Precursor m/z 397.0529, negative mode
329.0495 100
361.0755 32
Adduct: [M+Cl]-
Neutral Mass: 362.0833
Candidate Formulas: C12H24Cl2N2O4S (+0.3 ppm), C18H16ClFN2O3 (+0.4 ppm), C13H21F3O4S2 (+0.4 ppm), C14H15ClN8S (+1.7 ppm), C14H17F2N2O5P (-2.3 ppm); 63 CHNOPSFCl formulas within 5 ppm
Formula: C18H16ClFN2O3
Fragments: 361.0755 C18H15ClFN2O3-, 329.0495 C17H11ClFN2O2-
Smiles: COC(=O)N1CCc2ccccc2C1C(=O)Nc1ccc(F)c(Cl)c1
Instrument: Orbitrap ID-X
Collision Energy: NCE 20%
